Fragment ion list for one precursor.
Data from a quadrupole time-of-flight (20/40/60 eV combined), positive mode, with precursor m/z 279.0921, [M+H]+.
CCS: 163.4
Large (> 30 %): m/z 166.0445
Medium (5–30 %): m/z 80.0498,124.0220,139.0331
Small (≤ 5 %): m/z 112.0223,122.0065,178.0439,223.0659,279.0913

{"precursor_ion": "C12H15N4O2S+", "fragments": "223.0659 C9H11N4OS+, 178.0439 C8H8N3S+, 166.0445 C7H8N3S+, 80.0498 C5H6N+", "formula": "C12H14N4O2S", "rdbe": "8", "groups": "amide, thiazole", "smiles": "O=C(CC)NCC(=O)Nc1nc(-c2ccc[nH]2)cs1", "name": "N-({[4-(1H-pyrrol-2-yl)-1,3-thiazol-2-yl]carbamoyl}methyl)propanamide"}
